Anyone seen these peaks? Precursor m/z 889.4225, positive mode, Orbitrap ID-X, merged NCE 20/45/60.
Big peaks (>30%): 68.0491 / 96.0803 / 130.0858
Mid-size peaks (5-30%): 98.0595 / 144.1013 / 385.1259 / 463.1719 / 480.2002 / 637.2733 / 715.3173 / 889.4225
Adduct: [M+H]+
Neutral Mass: 888.4134
Formula: C49H54F2N8O6
Class: Fluorenes
Smiles: C(=O)(C(NC(=O)OC)C(C)C)N1CC2(CC2)CC1c1ncc(-c2ccc3c(c2)C(F)(F)c2cc(-c4ccc5nc(C6C7CCC(C7)N6C(=O)C(NC(=O)OC)C(C)C)[nH]c5c4)ccc2-3)[nH]1
Name: Ledipasvir
